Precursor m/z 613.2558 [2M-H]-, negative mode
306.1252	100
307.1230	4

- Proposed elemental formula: C18H17N3O2
- Assign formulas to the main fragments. 306.1252 C18H16N3O2-
- MS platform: Bruker timsTOF Pro 2
- CE: stepped 20/40/60 eV
- CCS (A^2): 234.1
